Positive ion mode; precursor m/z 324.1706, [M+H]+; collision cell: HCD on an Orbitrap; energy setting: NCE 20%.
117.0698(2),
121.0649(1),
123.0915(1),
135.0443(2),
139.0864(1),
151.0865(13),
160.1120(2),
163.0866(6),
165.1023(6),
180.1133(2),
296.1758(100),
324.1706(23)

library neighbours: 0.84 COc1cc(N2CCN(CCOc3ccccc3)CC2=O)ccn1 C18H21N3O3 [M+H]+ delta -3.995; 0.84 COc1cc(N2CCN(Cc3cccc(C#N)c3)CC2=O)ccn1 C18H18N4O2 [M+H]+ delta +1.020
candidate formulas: C19H21N3O2 (-0.2 ppm), C10H23FN7O2P (-0.5 ppm), C14H22ClN7 (+2.5 ppm), C12H18FN9O (+4.6 ppm); 14 CHNOPSFCl formulas within 5 ppm
formula: C19H21N3O2
fragments: 296.1758 C18H22N3O+; 165.1023 C9H13N2O+; 151.0865 C8H11N2O+
neutral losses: CO (carbon monoxide) to 296.1758
name: 4-(2,3-Dihydro-1H-inden-2-yl)-1-(2-methoxypyridin-4-yl)piperazin-2-one
smiles: COc1cc(N2CCN(C3Cc4ccccc4C3)CC2=O)ccn1
